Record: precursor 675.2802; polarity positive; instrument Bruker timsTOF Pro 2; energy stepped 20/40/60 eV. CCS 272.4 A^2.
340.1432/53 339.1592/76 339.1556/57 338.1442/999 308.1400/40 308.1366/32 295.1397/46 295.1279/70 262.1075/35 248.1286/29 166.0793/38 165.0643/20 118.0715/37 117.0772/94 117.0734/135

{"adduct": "[2M+H]+", "neutral_mass": "337.1373", "formula": "C15H20FN5OS", "fragments": "338.1442 C15H21FN5OS+; 117.0734 C6H13S+", "rdbe": "8", "groups": "amide, thioether, benzene ring, aryl fluoride", "smiles": "CCSC(C(=O)Nc1cc(-n2nnnc2C)ccc1F)C(C)C"}
